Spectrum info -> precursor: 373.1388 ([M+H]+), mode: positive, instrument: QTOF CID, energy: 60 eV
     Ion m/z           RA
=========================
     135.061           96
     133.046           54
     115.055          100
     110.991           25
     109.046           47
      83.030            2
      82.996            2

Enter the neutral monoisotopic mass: 372.1308. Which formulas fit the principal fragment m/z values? 135.061 C9H8F+; 133.046 C9H6F+; 109.046 C7H6F+. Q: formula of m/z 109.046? C7H6F+. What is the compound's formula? C20H21FN2O2S. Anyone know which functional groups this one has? amide; benzene ring; thiophene; aryl fluoride. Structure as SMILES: O=C(c1ccsc1)N1CCCN(C(=O)C2(c3ccc(F)cc3)CC2)CC1. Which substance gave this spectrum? 1-[1-(4-fluorophenyl)cyclopropanecarbonyl]-4-(thiophene-3-carbonyl)-1,4-diazepane.
